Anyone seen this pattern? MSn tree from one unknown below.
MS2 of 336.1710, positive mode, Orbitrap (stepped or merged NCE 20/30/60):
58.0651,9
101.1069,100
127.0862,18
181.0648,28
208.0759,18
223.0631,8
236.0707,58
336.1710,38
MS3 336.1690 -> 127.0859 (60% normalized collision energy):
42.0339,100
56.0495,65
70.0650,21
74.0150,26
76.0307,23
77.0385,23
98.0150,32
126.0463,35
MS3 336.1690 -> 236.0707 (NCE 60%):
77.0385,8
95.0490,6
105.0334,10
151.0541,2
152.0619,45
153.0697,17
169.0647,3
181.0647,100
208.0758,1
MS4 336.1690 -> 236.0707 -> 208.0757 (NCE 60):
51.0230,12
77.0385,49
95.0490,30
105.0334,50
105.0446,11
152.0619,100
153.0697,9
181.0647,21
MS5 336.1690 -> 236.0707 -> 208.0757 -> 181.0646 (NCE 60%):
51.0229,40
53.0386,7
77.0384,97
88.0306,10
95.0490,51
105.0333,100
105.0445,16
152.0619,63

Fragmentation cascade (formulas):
C20H22N3O2+ -(C14H11NO)-> C6H11N2O+
C20H22N3O2+ -(C5H12N2)-> C15H10NO2+ -(CO)-> C14H10NO+ -(CHN)-> C13H9O+
What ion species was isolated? [M+H]+. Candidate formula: C20H21N3O2. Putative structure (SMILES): c1cccc(Oc2ccc3[nH]c(C(=O)N4CCN(C)CC4)cc3c2)c1. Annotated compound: (4-methylpiperazin-1-yl)(5-phenoxy-1H-indol-2-yl)methanone.
